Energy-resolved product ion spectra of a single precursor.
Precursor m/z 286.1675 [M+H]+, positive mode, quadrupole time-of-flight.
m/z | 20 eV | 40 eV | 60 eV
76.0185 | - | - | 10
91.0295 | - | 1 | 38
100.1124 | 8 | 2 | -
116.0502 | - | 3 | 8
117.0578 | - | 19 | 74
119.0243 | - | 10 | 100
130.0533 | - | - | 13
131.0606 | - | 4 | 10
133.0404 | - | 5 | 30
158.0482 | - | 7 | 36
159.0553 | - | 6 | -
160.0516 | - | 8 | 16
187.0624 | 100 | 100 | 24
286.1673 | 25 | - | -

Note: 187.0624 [C9H7N4O+] is the top peak at low CE, replaced by 119.0243 [C6H3N2O+] once the energy is high.
FRAGMENTS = 187.0624 C9H7N4O+, 160.0516 C8H6N3O+, 133.0404 C7H5N2O+, 119.0243 C6H3N2O+, 91.0295 C5H3N2+, 76.0185 C5H2N+
FORMULA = C15H19N5O
SMILES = c1nc(-n2cccn2)ccc1NC(=O)N1CCCC(C)C1
